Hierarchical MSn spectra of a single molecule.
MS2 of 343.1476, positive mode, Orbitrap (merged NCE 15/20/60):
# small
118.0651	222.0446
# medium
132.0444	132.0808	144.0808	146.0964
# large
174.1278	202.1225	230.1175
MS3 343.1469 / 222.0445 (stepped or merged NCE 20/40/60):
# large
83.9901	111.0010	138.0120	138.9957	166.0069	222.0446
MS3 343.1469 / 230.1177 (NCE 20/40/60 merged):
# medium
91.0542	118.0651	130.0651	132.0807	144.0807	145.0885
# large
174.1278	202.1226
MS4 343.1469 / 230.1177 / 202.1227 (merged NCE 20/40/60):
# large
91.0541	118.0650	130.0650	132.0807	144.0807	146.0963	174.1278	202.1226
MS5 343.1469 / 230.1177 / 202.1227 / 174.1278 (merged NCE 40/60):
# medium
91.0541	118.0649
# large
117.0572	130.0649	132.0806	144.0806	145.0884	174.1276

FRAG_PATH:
C19H23N2O2S+, minus C9H13 gives C10H10N2O2S+
C19H23N2O2S+, minus C5H7NS gives C14H16NO2+, minus CO gives C13H16NO+, minus CO gives C12H16N+
Precursor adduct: [M+H]+. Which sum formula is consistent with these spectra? C19H22N2O2S. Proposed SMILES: CCC(C(=O)NCc1cccs1)N1C(=O)CCCc2ccccc21. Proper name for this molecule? 2-(2-OXO-2,3,4,5-TETRAHYDRO-1H-1-BENZAZEPIN-1-YL)-N-[(THIOPHEN-2-YL)METHYL]BUTANAMIDE.
